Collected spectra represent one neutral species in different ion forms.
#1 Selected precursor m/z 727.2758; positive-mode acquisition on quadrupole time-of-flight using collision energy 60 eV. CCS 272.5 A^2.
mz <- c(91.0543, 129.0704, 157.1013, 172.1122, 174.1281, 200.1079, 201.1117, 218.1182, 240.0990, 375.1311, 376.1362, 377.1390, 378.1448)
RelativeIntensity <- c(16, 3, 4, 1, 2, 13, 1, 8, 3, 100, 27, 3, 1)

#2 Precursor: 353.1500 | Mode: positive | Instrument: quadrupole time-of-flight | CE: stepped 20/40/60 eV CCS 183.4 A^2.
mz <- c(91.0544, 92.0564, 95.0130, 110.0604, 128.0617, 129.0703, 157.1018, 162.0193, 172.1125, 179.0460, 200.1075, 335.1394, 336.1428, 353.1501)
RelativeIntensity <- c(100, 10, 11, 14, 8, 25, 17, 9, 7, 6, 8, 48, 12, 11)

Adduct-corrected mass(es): 352.1433 from 727.2758 as [2M+Na]+, 352.1427 from 353.1500 as [M+H]+.
formula: C20H20N2O4
fragments: from the [2M+Na]+ precursor, 375.1311 C20H20N2NaO4+; 218.1182 C13H16NO2+; 200.1079 C13H14NO+; 157.1013 C12H13+; 91.0543 C7H7+
smiles: O=C(c1cc(-c2ccco2)on1)N1CCCC(CO)(c2ccccc2)C1
name: {1-[5-(furan-2-yl)-1,2-oxazole-3-carbonyl]-3-phenylpiperidin-3-yl}methanol
